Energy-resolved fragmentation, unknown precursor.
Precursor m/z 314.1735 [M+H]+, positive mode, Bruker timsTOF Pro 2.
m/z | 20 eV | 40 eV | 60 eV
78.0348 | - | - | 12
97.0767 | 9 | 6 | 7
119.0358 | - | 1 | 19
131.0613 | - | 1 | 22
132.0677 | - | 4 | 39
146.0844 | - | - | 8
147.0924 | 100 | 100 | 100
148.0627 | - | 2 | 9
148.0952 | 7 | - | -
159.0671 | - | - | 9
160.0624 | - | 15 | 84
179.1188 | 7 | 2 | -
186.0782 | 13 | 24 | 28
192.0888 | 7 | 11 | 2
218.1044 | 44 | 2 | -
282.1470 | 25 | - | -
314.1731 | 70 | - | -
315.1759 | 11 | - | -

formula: C15H19N7O
smiles: COC1CC(c2nc(C)c(C)[nH]2)N(c2ncnc3nc[nH]c23)C1
name: 6-[(2S,4R)-2-(4,5-dimethyl-1H-imidazol-2-yl)-4-methoxypyrrolidin-1-yl]-7H-purine
